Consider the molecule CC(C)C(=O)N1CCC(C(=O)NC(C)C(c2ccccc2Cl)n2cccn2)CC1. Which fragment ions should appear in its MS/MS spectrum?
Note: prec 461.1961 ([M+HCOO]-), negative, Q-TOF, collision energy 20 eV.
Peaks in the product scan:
191.038:394[C10H8ClN2-] 415.190:999[C22H28ClN4O2-] 416.200:56[C22H29ClN4O2-]
CCS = 214.4
